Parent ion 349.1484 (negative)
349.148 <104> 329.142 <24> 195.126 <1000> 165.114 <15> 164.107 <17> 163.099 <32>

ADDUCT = [M-H]-
CANDIDATE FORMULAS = C17H20F2N4O2 (+0.7 ppm), C10H20F2N10S (-1.3 ppm), C12H23FN6O3S (+5.8 ppm); 60 CHNOPSFCl formulas within 10 ppm
FORMULA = C17H20F2N4O2
FRAGMENTS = 163.099 C8H11N4-
RDBE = 9
SMILES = COCc1n[nH]c(C2CCCCN2C(=O)Cc2ccc(F)cc2F)n1
INSTRUMENT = Bruker timsTOF Pro 2
COLLISION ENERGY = 20/40/60 eV combined
CCS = 181.9
